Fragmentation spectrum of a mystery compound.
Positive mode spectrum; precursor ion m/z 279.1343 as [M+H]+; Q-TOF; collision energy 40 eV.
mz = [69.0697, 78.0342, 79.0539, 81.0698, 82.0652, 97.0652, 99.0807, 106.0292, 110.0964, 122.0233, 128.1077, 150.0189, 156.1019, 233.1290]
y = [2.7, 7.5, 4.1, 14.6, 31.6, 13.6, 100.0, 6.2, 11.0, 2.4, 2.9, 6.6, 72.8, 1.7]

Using [M+H]+, the arithmetic 279.1343 - 1.0073 gives 278.1270 Da for M.
Searched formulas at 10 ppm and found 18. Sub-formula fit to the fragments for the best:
C14H18N2O4 +1.3 ppm, 100%
C9H19ClN6O2 +4.4 ppm, 94%
C8H19N6O3P +5.0 ppm, 95%
C12H15FN6O -7.6 ppm, 98%
Fragment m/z 150.0189 (C7H4NO3+) is derivable from C14H18N2O4 only; C12H15FN6O lacks the atoms for it.
Fragment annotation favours C14H18N2O4, with a +1.3 ppm error and RDBE of 7.
Candidate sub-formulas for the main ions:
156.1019 C8H14NO2+, loss of C6H5NO2
99.0807 C6H11O+, loss of C8H8N2O3
97.0652 C6H9O+, loss of C8H10N2O3
82.0652 C5H8N+, loss of C9H11NO4
81.0698 C6H9+, loss of C8H10N2O4
Explained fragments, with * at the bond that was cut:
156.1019 *C(=O)N(C)CC1CCOCC1
99.0807 *CC1CCOCC1
97.0652 *CC1CCOCC1
Result: 5-{methyl[(oxan-4-yl)methyl]carbamoyl}pyridine-2-carboxylic acid | C14H18N2O4 | CN(CC1CCOCC1)C(=O)c1ccc(C(=O)O)nc1
